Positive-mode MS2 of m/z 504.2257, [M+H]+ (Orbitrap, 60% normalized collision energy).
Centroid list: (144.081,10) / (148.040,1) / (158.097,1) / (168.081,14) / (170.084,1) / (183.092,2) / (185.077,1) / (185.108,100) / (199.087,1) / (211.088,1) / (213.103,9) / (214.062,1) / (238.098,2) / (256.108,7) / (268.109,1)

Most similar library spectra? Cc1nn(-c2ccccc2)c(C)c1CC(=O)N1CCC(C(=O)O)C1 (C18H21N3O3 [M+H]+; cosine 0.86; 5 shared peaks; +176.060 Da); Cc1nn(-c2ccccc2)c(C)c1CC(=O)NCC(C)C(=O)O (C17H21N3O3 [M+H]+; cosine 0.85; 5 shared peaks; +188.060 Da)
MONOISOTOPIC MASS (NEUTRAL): 503.2169
Which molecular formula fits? C27H29N5O5
Precursor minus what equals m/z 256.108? C13H16N2O3
Structural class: Organoheterocyclic compounds > Diazanaphthalenes > Benzodiazines
Assign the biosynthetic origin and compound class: Alkaloids; Anthranilic acid alkaloids
Deduced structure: c1cccc2c1C(O)(CC1C(=O)NC(O)(C(C)C)c3nc4ccccc4c(=O)n31)C1NC(C)(C)C(=O)N21
Name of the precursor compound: Scequinadoline I
Organism(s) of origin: Pseudallescheria boydii
